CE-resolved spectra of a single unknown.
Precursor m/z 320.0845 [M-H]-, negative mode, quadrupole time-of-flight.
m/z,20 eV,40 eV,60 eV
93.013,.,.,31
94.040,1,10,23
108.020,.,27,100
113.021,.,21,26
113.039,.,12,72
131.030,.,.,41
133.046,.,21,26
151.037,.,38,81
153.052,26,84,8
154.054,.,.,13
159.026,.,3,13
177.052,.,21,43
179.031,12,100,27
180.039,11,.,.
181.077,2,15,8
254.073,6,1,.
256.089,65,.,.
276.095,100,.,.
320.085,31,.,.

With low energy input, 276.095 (C14H12F2N3O-) is the prominent product ion; with high energy input, 108.020 (C4H2N3O-) is.
Which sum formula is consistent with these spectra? C15H13F2N3O3
Candidate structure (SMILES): C(C(=O)O)n1cc(NC(=O)C2CC2c2ccc(F)c(F)c2)cn1
